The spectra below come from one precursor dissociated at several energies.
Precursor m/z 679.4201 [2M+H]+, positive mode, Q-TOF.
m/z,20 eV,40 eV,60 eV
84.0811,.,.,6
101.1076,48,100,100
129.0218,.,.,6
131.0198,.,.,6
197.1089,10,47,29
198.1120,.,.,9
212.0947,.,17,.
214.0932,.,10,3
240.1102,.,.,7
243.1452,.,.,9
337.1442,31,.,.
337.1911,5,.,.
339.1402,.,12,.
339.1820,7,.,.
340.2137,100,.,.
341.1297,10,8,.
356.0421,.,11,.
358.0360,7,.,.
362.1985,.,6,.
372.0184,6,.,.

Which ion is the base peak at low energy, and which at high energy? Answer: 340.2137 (C19H26N5O+) and 101.1076 (C5H13N2+), respectively.
Fragment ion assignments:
340.2137 C19H26N5O+, 197.1089 C13H13N2+, 101.1076 C5H13N2+
Proposed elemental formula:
C19H25N5O
Annotated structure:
c1(C2CC2)ccn(-c2ccc(CNC(=O)N3CCNC(C)C3)cc2)n1
